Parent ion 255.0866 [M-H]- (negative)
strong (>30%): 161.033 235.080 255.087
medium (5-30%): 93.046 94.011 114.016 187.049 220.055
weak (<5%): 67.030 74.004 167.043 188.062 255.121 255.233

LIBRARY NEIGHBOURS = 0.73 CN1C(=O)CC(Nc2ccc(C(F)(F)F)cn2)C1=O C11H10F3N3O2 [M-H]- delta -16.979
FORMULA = C11H11F3N4
PRECURSOR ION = C11H10F3N4-
NEUTRAL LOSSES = FH (hydrogen fluoride) to 235.080
SMILES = CC(Nc1ccc(C(F)(F)F)cn1)c1cn[nH]c1
INSTRUMENT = Bruker timsTOF Pro 2
COLLISION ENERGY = stepped 20/40/60 eV
CCS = 152.9
